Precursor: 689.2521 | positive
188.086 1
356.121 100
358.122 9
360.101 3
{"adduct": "[2M+Na]+", "formula": "C17H20FN3OS", "rdbe": "9", "instrument": "Bruker timsTOF Pro 2", "collision_energy": "40 eV", "ccs": "248.9"}
